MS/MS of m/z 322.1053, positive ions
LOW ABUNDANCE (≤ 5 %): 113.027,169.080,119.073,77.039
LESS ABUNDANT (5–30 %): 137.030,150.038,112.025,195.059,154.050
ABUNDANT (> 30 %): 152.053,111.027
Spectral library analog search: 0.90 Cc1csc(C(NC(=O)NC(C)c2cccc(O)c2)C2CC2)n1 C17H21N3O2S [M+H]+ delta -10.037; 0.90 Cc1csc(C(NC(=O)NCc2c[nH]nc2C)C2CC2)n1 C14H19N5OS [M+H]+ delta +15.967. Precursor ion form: [M+H]+. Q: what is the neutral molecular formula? C15H19N3OS2. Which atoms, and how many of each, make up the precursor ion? C15H20N3OS2+. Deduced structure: Cc1csc(C(NC(=O)NCc2sccc2C)C2CC2)n1. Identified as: 3-[cyclopropyl(4-methyl-1,3-thiazol-2-yl)methyl]-1-[(3-methylthiophen-2-yl)methyl]urea. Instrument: Bruker timsTOF Pro 2. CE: stepped 20/40/60 eV. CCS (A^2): 172.3.
